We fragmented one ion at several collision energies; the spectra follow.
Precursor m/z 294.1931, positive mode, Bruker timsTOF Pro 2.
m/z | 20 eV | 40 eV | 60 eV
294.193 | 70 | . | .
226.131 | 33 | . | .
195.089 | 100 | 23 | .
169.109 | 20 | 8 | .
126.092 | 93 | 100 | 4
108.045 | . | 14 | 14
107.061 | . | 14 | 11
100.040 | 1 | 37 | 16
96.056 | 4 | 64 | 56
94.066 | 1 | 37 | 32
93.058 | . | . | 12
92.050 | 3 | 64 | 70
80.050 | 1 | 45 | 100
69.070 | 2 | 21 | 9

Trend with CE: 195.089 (C8H11N4O2+) dominant early, 80.050 (C5H6N+) dominant late.
Q: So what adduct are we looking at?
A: [M+H]+
Q: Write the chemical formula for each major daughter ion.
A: 226.131 C9H16N5O2+, 195.089 C8H11N4O2+, 169.109 C7H13N4O+, 126.092 C7H12NO+, 108.045 C6H6NO+, 107.061 C6H7N2+, 100.040 C4H6NO2+, 96.056 C4H6N3+
Q: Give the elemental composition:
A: C14H23N5O2
Q: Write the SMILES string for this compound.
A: COC1CN(C(=O)N(C)C2CCCC2)CC1c1c[nH]nn1
